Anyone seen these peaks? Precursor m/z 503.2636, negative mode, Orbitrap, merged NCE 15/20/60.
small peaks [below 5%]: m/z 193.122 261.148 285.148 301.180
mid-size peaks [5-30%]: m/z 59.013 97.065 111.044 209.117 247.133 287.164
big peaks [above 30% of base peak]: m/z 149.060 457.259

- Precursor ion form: [M+HCOO]-
- How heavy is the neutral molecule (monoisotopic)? 458.2668
- What's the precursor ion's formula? C28H39O8-
- Major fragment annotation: 457.259 C27H37O6-, 247.133 C15H19O3-, 209.117 C12H17O3-, 149.060 C9H9O2-, 59.013 C2H3O2-
- From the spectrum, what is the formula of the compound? C27H38O6
- IHD? 9
- Anyone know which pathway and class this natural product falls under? Terpenoids / Triterpenoids / Lanostane, Tirucallane and Euphane triterpenoids
- Contained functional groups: carboxylic acid; ketone; alcohol; steroid-type tetracycle
- What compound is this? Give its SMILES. CC(CCC(=O)O)C1CC(=O)C2(C)C3=C(C(=O)CC12C)C1(C)CCC(=O)C(C)(C)C1CC3O
- Compound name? lucidenic acid A
- Reported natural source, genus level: Ganoderma
